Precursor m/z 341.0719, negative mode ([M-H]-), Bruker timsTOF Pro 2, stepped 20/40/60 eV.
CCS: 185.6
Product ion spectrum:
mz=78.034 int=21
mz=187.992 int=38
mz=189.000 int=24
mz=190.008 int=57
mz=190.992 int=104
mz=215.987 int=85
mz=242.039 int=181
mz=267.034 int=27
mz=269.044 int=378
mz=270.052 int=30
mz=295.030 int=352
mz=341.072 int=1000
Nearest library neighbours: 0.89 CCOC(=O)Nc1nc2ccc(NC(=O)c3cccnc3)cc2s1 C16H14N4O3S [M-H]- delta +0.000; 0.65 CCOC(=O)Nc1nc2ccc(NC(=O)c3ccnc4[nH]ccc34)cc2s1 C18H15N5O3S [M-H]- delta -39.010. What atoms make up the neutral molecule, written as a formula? C16H14N4O3S. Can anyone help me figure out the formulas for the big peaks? 295.030 C14H7N4O2S-, 215.987 C9H2N3O2S-, 190.992 C8H3N2O2S-, 190.008 C8H4N3OS-, 187.992 C8H2N3OS-. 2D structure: CCOC(=O)Nc1nc2ccc(NC(=O)c3ccncc3)cc2s1.
